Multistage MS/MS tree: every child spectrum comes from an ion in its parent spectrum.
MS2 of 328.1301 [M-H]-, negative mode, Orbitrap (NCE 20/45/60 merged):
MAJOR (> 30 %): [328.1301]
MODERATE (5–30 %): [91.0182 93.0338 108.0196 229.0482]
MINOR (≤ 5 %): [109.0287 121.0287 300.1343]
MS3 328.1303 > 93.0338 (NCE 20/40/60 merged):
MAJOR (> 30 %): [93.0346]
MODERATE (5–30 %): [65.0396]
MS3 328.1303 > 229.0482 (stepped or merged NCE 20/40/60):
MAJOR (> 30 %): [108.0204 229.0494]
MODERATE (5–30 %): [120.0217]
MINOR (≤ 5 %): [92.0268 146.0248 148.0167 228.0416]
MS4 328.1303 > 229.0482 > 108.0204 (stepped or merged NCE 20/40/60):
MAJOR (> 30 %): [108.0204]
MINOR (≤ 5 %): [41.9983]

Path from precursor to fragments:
C17H18N3O4- -(C11H13N3O3)-> C6H5O-
C17H18N3O4- -(C6H11O)-> C11H7N3O3- -(C7H5O2)-> C4H2N3O-
1. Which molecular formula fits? C17H19N3O4
2. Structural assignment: O=C(Nc1cnn(CC2CCOCC2)c1)c1ccc2c(c1)OCO2
